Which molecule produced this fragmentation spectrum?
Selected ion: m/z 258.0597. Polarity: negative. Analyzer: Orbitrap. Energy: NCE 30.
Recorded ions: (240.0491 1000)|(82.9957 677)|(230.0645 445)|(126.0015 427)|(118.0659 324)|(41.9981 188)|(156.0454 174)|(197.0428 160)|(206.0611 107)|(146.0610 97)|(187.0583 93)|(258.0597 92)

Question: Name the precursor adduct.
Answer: [M-H]-
Question: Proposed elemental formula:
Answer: C14H13NO2S
Question: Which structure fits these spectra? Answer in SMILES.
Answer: O=C(NC1c2ccccc2CC1O)c1ccsc1
